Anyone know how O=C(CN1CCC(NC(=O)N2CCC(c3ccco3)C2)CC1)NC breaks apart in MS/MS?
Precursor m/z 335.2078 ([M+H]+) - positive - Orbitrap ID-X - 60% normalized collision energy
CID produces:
"m/z (Th)","Rel. Int."
"44.049","0.11"
"55.018","0.03"
"70.065","0.03"
"84.080","0.02"
"91.054","0.05"
"93.070","0.07"
"95.049","0.02"
"96.080","0.13"
"103.054","0.10"
"121.065","0.06"
"136.075","0.03"
"139.086","1.00"
"164.070","0.03"
